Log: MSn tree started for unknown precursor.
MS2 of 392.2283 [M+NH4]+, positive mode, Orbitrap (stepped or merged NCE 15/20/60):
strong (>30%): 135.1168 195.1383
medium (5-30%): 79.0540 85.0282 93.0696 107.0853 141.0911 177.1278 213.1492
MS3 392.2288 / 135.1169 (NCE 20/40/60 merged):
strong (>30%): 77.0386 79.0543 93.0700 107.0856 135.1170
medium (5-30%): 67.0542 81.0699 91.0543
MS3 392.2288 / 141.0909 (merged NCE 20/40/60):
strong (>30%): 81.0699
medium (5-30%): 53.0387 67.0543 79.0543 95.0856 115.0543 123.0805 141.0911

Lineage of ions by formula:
C18H34NO8+, minus C8H19NO8 gives C10H15+
C18H34NO8+, minus C10H21NO6 gives C8H13O2+
Formula	C18H30O8
Np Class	Fatty acids; Octadecanoids
Smiles	CCC=CCC1C(CC(=O)O)CCC1OC1OC(CO)C(O)C(O)C1O
Reported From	Perilla frutescens
